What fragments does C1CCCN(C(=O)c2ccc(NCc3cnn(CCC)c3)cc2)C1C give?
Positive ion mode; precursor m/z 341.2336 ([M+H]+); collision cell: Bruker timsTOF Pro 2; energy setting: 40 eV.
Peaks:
242.129 10 C14H16N3O+
126.092 3 C7H12NO+
123.092 100 C7H11N2+
98.097 2 C6H12N+
81.045 13 C4H5N2+
